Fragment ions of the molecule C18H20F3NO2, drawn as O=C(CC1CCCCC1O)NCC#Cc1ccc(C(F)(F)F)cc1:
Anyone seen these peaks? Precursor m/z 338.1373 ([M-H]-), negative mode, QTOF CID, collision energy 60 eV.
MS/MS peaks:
109.009 7
129.014 26
145.026 4
149.021 37
169.027 100
